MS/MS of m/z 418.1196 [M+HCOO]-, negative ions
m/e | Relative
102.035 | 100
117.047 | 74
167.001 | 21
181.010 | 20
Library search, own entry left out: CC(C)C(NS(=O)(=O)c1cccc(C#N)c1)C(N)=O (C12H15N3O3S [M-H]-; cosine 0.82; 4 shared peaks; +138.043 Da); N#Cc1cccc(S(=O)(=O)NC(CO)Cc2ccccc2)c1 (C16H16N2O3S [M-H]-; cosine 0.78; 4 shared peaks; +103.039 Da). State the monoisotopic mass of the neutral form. 373.1209. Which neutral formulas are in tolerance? C17H19N5O3S (+1.4 ppm), C12H14F3N9O2 (-2.3 ppm), C13H18F2N7O2P (-3.7 ppm), C16H21ClF5NO (-4.8 ppm), C10H24N5O6PS (+7.8 ppm); 102 CHNOPSFCl formulas within 10 ppm. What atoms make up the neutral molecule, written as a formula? C17H19N5O3S. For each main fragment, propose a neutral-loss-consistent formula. 117.047 C7H5N2-; 102.035 C7H4N-. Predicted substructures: amide, nitrile, sulfonamide, benzene ring, piperidine, pyrazole. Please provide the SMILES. n1c(C2CCCN(S(=O)(=O)c3ccccc3C#N)C2)c(C(N)=O)cn1C. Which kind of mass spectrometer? Bruker timsTOF Pro 2. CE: 60 eV. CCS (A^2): 191.9.
